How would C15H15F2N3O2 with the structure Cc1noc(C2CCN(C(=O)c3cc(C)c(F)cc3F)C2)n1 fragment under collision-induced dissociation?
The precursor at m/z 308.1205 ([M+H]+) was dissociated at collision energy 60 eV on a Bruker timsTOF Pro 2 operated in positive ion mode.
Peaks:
{"mz": [77.0393, 101.0199, 107.0300, 127.0361, 155.0309],
 "rel": [34, 207, 176, 999, 557]}
